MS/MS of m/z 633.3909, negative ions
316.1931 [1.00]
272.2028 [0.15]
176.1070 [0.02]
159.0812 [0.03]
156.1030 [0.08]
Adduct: [2M-H]-
Formula: C19H27NO3
Precursor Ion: C38H53N2O6-
Smiles: Cc1ccc(CCC(=O)N2CCCC(CC(=O)O)CC2)c(C)c1
Name: 2-{1-[3-(2,4-dimethylphenyl)propanoyl]azepan-4-yl}acetic acid
Instrument: Bruker timsTOF Pro 2
Collision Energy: 20/40/60 eV combined
Ccs: 251.8
